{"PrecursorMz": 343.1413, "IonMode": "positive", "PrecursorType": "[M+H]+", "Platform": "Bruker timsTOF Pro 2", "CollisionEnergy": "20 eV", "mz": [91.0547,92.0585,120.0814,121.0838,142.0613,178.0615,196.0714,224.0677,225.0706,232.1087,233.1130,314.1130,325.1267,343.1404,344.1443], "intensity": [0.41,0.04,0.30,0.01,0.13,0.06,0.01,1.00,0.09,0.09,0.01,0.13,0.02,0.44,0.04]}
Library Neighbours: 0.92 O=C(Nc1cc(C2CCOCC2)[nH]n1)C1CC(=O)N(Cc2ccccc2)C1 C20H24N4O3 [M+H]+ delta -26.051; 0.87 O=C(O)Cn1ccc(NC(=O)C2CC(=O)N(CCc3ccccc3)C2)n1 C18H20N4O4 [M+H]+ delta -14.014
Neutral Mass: 342.1328
Candidate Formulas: C10H15F5N8 (+0.1 ppm), C17H18N4O4 (+3.6 ppm), C12H27ClN4OS2 (+7.4 ppm); 67 CHNOPSFCl formulas within 10 ppm
Formula: C17H18N4O4
Fragments: 224.0677 C9H10N3O4+; 120.0814 C8H10N+; 91.0547 C7H7+
Smiles: O=C(O)Cn1ccc(NC(=O)C2CC(=O)N(Cc3ccccc3)C2)n1
